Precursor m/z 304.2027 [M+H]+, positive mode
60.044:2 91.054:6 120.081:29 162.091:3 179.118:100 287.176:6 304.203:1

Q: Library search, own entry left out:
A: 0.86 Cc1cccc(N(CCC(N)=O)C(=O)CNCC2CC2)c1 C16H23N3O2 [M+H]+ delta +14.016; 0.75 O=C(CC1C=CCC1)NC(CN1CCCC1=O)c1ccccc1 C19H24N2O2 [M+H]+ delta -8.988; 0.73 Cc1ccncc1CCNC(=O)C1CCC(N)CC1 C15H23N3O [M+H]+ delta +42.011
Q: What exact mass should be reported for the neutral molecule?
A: 303.1947
Q: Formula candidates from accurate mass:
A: C14H26FN3O3 (-1.3 ppm), C17H25N3O2 (+2.5 ppm), C15H30NO3P (-3.0 ppm), C16H30ClNO2 (-3.6 ppm); 5 CHNOPSFCl formulas within 5 ppm
Q: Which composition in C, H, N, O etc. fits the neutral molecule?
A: C17H25N3O2
Q: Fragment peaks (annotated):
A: 287.176 C17H23N2O2+; 179.118 C10H15N2O+; 120.081 C8H10N+; 91.054 C7H7+
Q: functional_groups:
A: amide, urea, benzene ring
Q: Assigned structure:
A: O=C(N)CCN(Cc1ccccc1)C(=O)NC1CCCCC1
Q: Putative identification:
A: 3-{benzyl[(cyclohexylamino)carbonyl]amino}propanamide
Q: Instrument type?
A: Orbitrap ID-X
Q: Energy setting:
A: NCE 20%
